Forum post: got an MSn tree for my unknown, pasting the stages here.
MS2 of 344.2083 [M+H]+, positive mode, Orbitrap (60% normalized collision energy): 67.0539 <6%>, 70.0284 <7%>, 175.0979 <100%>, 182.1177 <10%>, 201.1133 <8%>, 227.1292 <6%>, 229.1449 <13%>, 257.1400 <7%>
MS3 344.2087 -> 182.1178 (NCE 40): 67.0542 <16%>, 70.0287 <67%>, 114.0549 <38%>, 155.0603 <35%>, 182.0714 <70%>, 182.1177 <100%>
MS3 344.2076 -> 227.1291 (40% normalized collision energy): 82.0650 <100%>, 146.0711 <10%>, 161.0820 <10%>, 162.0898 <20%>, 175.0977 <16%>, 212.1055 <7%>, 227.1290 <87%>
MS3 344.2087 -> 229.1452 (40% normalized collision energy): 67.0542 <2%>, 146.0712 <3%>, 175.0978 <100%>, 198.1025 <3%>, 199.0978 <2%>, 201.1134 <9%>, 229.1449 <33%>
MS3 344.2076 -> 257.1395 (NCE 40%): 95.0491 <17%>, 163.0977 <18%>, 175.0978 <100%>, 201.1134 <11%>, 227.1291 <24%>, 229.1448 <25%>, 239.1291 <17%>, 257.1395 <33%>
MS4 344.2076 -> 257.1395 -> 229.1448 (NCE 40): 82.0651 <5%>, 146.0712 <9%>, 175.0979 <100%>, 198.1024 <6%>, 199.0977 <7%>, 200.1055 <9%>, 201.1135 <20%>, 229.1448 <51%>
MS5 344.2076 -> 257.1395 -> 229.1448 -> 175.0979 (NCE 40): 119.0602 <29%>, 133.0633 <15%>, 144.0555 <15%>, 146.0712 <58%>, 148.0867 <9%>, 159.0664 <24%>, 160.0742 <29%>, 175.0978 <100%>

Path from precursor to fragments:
C18H26N5O2+ -(C8H10N4)-> C10H16NO2+
C18H26N5O2+ -(C5H11NO2)-> C13H15N4+
C18H26N5O2+ -(C5H9NO2)-> C13H17N4+
C18H26N5O2+ -(C4H9NO)-> C14H17N4O+ -(CO)-> C13H17N4+ -(C4H6)-> C9H11N4+
Molecular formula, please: C18H25N5O2. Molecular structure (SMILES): C1COCCN1C(=O)C1CCN(c2ncnc3[nH]cc(CC)c23)CC1.
